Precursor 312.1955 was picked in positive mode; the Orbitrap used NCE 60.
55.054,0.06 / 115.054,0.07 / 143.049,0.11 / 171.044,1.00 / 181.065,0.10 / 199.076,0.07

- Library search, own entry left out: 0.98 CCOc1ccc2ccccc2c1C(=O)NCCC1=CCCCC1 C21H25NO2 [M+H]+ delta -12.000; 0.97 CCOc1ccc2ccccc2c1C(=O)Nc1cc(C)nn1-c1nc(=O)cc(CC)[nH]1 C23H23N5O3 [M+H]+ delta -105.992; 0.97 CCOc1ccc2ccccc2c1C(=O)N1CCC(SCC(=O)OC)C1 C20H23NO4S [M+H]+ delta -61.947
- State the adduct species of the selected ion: [M+H]+
- What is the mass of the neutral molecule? 311.1885
- Formula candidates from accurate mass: C20H25NO2 (-1.0 ppm), C15H26ClN5 (+1.8 ppm), C13H22FN7O (+4.0 ppm); 12 CHNOPSFCl formulas within 5 ppm
- What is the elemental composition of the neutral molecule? C20H25NO2
- Write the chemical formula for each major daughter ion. 199.076 C13H11O2+, 181.065 C13H9O+, 171.044 C11H7O2+, 143.049 C10H7O+, 115.054 C9H7+
- Enter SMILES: CCOc1ccc2ccccc2c1C(=O)NC1CCCCCC1
